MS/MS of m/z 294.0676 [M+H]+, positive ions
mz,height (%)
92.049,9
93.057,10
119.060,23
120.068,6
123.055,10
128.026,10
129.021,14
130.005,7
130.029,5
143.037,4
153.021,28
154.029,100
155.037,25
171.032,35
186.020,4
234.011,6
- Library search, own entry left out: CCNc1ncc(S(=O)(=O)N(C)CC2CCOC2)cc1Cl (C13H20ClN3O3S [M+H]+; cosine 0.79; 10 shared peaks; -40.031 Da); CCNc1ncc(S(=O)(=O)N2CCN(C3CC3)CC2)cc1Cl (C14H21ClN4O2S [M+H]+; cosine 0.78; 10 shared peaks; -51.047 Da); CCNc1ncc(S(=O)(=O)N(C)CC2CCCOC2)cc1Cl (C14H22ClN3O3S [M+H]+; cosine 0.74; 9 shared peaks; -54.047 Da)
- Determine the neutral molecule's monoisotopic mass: 293.0601
- Suggest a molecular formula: C10H16ClN3O3S
- Identify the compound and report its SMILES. CCNc1ncc(S(=O)(=O)NCCOC)cc1Cl
- Instrument: Orbitrap ID-X
- Energy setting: 60% (normalized)
